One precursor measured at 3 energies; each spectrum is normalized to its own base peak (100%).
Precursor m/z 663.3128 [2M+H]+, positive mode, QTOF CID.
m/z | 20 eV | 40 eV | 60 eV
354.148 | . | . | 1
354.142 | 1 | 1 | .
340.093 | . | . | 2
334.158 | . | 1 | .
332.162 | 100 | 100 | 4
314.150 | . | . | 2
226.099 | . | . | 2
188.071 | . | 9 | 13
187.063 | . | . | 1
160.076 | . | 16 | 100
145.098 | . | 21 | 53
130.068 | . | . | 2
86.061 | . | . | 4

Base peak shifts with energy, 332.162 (C17H22N3O4+) first, then 160.076 (C10H10NO+) at the top of the ramp.
Q: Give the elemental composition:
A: C17H21N3O4
Q: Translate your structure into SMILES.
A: CNC(=O)C1CN(C(=O)Cc2c[nH]c3cccc(OC)c23)CCO1
Q: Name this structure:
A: 4-[2-(4-methoxy-1H-indol-3-yl)acetyl]-N-methylmorpholine-2-carboxamide
